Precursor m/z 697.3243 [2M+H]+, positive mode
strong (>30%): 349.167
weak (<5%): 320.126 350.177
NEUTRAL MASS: 348.1586
FORMULA: C20H20N4O2
INSTRUMENT: Bruker timsTOF Pro 2
COLLISION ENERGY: 20 eV
CCS: 247.7
